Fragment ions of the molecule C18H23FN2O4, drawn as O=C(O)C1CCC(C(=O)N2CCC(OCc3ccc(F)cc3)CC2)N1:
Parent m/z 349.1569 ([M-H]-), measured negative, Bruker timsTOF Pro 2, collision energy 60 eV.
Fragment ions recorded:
> (84.009;3)
> (95.030;100)
> (96.046;9)
> (103.021;3)
> (112.040;4)
> (123.025;9)
> (125.041;4)
CCS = 182.5
